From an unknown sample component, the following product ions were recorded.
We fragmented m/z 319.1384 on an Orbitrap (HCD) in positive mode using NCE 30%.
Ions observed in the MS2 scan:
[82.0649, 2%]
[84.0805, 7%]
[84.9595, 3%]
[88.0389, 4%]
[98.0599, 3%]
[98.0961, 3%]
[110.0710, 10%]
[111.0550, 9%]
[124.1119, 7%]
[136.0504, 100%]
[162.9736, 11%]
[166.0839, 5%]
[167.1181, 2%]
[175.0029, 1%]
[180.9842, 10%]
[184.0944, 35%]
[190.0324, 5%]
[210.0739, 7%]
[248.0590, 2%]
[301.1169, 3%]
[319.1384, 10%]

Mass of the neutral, [M+H]+ basis: 319.1384 - 1.0073 = 318.1311 Da
Formula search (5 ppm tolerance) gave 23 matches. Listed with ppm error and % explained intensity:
C9H19N8O3P -2.0 ppm, 85%
C13H17F3N4O2 +2.4 ppm, 85%
C10H19ClN8O2 -2.6 ppm, 82%
C11H14N10O2 +3.2 ppm, 85%
No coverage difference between C13H17F3N4O2 and C11H14N10O2 was observed; formula = C13H17F3N4O2 (+2.4 ppm, RDBE 6).
Taking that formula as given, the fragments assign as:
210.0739 C8H11F3NO2+, loss of C5H7N3
184.0944 C7H13F3NO+, loss of C6H5N3O
166.0839 C7H11F3N+, loss of C6H7N3O2
136.0504 C6H6N3O+, loss of C7H12F3NO
111.0550 C5H7N2O+, loss of C8H11F3N2O
110.0710 C5H8N3+, loss of C8H10F3NO2
84.0805 C5H10N+, loss of C8H8F3N3O2
So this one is 4-hydroxy-N-(2-methylpyrimidin-4-yl)-4-(trifluoromethyl)azepane-1-carboxamide, C13H17F3N4O2, with SMILES Cc1nccc(NC(=O)N2CCCC(O)(C(F)(F)F)CC2)n1.
